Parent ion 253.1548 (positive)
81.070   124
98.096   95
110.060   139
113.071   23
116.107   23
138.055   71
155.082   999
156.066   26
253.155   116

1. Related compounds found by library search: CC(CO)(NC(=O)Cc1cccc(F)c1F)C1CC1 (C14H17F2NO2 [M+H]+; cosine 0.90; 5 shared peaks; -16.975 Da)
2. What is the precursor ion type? [M+H]+
3. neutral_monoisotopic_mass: 252.1474
4. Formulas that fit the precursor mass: C13H20N2O3 (+0.5 ppm), C11H22F2N2S (+1.4 ppm), C10H21FN2O4 (-4.0 ppm); 5 CHNOPSFCl formulas within 5 ppm
5. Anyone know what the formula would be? C13H20N2O3
6. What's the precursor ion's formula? C13H21N2O3+
7. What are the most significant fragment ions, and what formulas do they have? 155.082 C7H11N2O2+; 138.055 C7H8NO2+; 110.060 C6H8NO+; 98.096 C6H12N+; 81.070 C6H9+
8. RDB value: 5
9. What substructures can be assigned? amide; alcohol
10. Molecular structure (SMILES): Cc1noc(C)c1CC(=O)NC1(CO)CCCC1
11. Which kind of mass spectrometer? Orbitrap ID-X
12. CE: NCE 20
